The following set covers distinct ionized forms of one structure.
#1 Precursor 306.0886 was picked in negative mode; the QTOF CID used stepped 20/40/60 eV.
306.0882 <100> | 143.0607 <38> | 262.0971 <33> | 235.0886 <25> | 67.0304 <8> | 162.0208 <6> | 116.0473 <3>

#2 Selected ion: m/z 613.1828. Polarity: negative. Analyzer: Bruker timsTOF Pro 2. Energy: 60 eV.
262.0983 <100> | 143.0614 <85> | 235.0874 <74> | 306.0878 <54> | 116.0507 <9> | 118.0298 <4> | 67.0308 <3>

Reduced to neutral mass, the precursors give 307.0959 from 306.0886 as [M-H]-; 307.0950 from 613.1828 as [2M-H]-.
formula: C17H13N3O3
fragments: from the [2M-H]- precursor, 306.0878 C17H12N3O3-; 262.0983 C16H12N3O-; 143.0614 C9H7N2-; 118.0298 C7H4NO-; 67.0308 C3H3N2-
smiles: c1c(C(=O)Nc2cccc(C(=O)O)c2)cccc1-n1cccn1
